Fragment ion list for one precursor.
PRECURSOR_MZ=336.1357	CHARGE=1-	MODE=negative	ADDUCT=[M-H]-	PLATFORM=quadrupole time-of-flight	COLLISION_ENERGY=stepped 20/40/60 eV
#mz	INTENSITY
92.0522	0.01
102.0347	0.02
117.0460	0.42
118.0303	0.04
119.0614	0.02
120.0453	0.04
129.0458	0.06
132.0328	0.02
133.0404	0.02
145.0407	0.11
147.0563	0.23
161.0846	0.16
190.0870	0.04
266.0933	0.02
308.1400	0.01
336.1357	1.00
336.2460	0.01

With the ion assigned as [M-H]-, the free molecule has mass 336.1357 + 1.0073 = 337.1430.
The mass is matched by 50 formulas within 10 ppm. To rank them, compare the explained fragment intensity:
C19H19N3O3 +1.0 ppm, 99%
C14H20ClN7O +3.5 ppm, 99%
C13H20N7O2P +4.1 ppm, 99%
C12H16FN9O2 +5.6 ppm, 99%
Candidate C19H19N3O3 preferred (+1.0 ppm, RDBE 12); candidates such as C14H20ClN7O achieve the same coverage only with more heteroatom kinds.
Major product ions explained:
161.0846 C10H11NO-, loss of C9H7N2O2
147.0563 C8H7N2O-, loss of C11H11NO2
145.0407 C8H5N2O-, loss of C11H13NO2
129.0458 C8H5N2-, loss of C11H13NO3
117.0460 C7H5N2-, loss of C12H13NO3
Fragments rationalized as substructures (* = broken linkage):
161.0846 *c1ccc(NC(=O)CCC)cc1
147.0563 *N1CC(=O)Nc2ccccc21
145.0407 *N1CC(=O)Nc2ccccc21
Pretty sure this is CCCC(=O)Nc1ccc(C(=O)N2CC(=O)Nc3ccccc32)cc1 - formula checks out as C19H19N3O3.
Isomeric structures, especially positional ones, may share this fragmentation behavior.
